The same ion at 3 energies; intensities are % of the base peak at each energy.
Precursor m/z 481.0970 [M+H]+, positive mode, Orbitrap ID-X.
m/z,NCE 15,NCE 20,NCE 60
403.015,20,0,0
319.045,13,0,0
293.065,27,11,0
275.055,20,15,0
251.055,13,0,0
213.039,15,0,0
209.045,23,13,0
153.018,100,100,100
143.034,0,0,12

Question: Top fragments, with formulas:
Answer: 319.045 C15H11O8+, 293.065 C14H13O7+, 275.055 C14H11O6+, 251.055 C12H11O6+, 213.039 C9H9O6+, 209.045 C10H9O5+, 153.018 C7H5O4+, 143.034 C6H7O4+
Question: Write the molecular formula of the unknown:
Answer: C21H20O13
Question: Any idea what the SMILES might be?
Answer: COc1c(O)cc2c(c1O)C1OC(COC(=O)c3cc(O)c(O)c(O)c3)C(O)C(O)C1OC2=O
Question: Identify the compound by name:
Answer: 11-o-Galloylbergenin
Question: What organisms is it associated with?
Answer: Peltophorum africanum, Mallotus japonicus, among others
